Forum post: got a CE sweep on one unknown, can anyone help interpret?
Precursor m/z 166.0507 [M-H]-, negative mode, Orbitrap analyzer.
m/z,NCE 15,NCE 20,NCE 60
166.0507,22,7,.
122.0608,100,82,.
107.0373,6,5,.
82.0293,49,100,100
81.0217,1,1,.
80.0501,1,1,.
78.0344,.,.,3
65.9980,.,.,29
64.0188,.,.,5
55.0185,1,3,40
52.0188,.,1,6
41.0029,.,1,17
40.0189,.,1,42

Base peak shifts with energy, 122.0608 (C7H8NO-) first, then 82.0293 (C4H4NO-) at the top of the ramp.
- Major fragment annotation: 122.0608 C7H8NO-, 82.0293 C4H4NO-, 65.9980 C3NO-
- Suggest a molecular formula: C8H9NO3
- Compound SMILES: O=C(O)c1c(C2CC2)noc1C
